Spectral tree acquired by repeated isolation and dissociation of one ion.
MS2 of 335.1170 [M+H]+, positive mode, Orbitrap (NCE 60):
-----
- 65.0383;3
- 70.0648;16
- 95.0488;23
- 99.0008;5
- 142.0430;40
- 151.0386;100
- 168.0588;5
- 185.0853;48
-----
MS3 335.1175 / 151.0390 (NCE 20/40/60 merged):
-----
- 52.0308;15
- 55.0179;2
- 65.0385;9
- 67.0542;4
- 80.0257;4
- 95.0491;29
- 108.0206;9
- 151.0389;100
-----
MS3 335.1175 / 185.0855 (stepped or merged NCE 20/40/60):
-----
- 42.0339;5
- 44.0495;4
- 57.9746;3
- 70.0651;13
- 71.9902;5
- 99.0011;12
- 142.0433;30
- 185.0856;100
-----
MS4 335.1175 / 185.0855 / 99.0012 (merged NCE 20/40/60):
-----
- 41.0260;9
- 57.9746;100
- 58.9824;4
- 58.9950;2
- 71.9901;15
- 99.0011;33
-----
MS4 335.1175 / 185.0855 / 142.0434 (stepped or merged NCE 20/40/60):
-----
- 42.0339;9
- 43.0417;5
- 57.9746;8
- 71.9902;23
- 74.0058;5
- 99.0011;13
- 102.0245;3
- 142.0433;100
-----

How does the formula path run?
C15H19N4O3S+, minus C7H12N4S gives C8H7O3+
C15H19N4O3S+, minus C8H6O3 gives C7H13N4S+, minus C4H10N2 gives C3H3N2S+
C15H19N4O3S+, minus C8H6O3 gives C7H13N4S+, minus C2H5N gives C5H8N3S+
{"formula": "C15H18N4O3S", "smiles": "c1cc(OC)cc(O)c1C(=O)N1CCN(c2nnc(C)s2)CC1"}
